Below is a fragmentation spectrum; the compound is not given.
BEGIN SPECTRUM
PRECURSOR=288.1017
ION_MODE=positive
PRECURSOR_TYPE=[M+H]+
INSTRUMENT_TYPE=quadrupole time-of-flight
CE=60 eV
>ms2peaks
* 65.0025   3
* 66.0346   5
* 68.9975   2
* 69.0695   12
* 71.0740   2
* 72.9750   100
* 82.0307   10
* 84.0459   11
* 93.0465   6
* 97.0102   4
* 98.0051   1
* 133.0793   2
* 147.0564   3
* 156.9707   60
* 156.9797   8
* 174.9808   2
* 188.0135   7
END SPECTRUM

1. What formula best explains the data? C11H17N3O4S
2. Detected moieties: ester, methoxy, sulfonamide, pyrazole
3. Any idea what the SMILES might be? COC(=O)c1cc(S(=O)(=O)N(C)C(C)C2CC2)[nH]n1
